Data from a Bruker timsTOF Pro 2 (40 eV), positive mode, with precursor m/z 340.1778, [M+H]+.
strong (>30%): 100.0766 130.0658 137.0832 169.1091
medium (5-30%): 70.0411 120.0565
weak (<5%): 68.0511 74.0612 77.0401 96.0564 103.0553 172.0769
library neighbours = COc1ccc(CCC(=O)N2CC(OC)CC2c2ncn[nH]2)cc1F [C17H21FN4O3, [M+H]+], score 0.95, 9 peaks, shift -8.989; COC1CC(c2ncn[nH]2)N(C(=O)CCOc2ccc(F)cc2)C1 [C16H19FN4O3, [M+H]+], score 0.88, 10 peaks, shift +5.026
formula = C18H21N5O2
diagnostic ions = 130.0658 = indolylmethyl (quinolinium)
rdbe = 11
smiles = COC1CC(c2ncn[nH]2)N(C(=O)CCc2c[nH]c3ccccc23)C1
